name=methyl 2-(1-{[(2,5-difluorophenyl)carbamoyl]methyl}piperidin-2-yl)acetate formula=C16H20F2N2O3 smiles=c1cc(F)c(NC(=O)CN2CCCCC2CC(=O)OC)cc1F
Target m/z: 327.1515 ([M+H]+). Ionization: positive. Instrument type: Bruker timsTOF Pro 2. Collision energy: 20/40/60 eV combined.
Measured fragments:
327.1520 324 C16H21F2N2O3+
253.1162 999 C13H15F2N2O+
170.1185 256 C9H16NO2+
142.0474 39 C7H6F2N+
128.1080 55 C7H14NO+
96.0820 389 C6H10N+
CCS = 175.6
